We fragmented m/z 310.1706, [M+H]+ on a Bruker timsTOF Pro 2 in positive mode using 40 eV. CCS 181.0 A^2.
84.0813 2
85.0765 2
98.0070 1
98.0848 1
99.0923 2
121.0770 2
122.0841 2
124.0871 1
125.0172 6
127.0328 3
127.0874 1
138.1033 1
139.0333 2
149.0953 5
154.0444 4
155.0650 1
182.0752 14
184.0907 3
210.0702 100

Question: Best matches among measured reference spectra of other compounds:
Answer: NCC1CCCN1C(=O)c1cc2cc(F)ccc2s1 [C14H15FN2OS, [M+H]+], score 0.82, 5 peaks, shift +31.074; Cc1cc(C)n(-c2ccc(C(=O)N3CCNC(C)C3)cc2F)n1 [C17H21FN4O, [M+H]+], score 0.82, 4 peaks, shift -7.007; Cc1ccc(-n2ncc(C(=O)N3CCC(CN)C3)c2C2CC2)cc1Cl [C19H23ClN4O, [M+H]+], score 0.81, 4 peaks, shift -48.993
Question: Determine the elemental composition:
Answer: C14H23N5OS
Question: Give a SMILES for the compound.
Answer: CN1CCN(c2ncc(C(=O)NC3CCCNC3)s2)CC1
Question: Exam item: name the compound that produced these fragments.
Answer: 2-(4-methylpiperazin-1-yl)-N-(piperidin-3-yl)-1,3-thiazole-5-carboxamide
